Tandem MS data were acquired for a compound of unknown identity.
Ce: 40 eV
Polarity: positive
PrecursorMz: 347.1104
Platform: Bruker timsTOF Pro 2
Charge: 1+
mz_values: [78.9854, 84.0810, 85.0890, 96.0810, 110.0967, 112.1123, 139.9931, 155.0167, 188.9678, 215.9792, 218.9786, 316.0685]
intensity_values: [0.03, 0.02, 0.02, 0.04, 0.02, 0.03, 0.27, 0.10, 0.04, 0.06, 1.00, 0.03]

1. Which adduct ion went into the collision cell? [M+H]+
2. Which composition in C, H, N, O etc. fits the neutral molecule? C14H22N2O4S2
3. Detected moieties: ester; methoxy; secondary amine; sulfonamide; piperidine; thiophene
4. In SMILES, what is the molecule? CNCC1CCN(S(=O)(=O)c2c(C)csc2C(=O)OC)CC1
